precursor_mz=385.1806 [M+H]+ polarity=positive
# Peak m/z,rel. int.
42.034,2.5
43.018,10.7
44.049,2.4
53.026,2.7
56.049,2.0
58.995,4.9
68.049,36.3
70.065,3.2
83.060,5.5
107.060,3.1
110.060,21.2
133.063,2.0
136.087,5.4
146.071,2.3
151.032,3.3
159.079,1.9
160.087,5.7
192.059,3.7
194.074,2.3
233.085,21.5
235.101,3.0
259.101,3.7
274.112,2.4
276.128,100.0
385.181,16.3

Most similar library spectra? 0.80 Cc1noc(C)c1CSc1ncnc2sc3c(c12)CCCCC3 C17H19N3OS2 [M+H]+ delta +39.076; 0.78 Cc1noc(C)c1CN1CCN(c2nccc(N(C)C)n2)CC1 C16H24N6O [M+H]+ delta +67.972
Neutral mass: 384.1732
Possible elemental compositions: C19H24N6OS (+0.2 ppm), C11H26ClFN10S (-0.5 ppm), C14H27F2N4O4P (-1.2 ppm), C20H25N4O2P (+4.7 ppm); 45 CHNOPSFCl formulas within 5 ppm
What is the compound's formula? C19H24N6OS
Top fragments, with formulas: 276.128 C13H18N5S+; 233.085 C11H13N4S+; 192.059 C9H10N3S+; 160.087 C9H10N3+; 136.087 C7H10N3+; 110.060 C6H8NO+; 83.060 C4H7N2+; 68.049 C4H6N+
Lost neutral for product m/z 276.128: C6H7NO
Groups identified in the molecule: tertiary amine, piperazine, thiazole
Identify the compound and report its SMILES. Cc1nc(C)c(-c2ccc(N3CCN(Cc4c(C)noc4C)CC3)nn2)s1
Instrument: Orbitrap ID-X, MSn scans merged into one pseudo-MS2
CE: stepped or merged NCE 20/30/40/60
